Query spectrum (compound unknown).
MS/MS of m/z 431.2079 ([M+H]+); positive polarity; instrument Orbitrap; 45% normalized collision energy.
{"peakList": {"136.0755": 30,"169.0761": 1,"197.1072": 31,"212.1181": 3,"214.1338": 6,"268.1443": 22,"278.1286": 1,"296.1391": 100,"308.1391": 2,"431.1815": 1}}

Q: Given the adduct [M+H]+, what is the neutral mass? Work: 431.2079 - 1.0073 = 430.2006 Da.
With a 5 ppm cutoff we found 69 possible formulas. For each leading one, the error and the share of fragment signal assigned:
C25H26N4O3 +0.3 ppm, 100%
C15H24F2N10O3 +1.2 ppm, 100%
C18H26N10OS -1.3 ppm, 100%
C20H27ClN8O +2.3 ppm, 100%
Candidate C25H26N4O3 preferred (+0.3 ppm, RDBE 15); candidates such as C15H24F2N10O3 achieve the same coverage only with more heteroatom kinds.
Main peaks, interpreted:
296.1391 C17H18N3O2+, loss of C8H9NO
268.1443 C16H18N3O+, loss of C9H9NO2
214.1338 C13H16N3+, loss of C12H11NO3
197.1072 C13H13N2+, loss of C12H14N2O3
136.0755 C8H10NO+, loss of C17H17N3O2
Each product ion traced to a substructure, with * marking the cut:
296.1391 *C(=O)CC(*)C(=O)N1CCC(c2ccc3cccnc3n2)CC1
214.1338 *N1CCC(c2ccc3cccnc3n2)CC1
197.1072 *CCC(CC*)c1ccc2cccnc2n1
136.0755 *CN(*)c1cccc(OC)c1
Identified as COc1cccc(N2CC(C(=O)N3CCC(c4ccc5cccnc5n4)CC3)CC2=O)c1 (molecular formula C25H26N4O3).
Without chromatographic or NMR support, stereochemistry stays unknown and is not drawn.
